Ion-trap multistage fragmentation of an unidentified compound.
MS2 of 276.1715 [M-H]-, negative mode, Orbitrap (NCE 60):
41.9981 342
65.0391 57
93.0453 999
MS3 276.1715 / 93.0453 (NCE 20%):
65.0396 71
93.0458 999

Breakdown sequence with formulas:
C15H22N3O2-, minus C10H17NO2 gives C5H5N2-
Formula	C15H23N3O2
Smiles	Cc1nnccc1C(=O)NC1(CO)CCCCCCC1
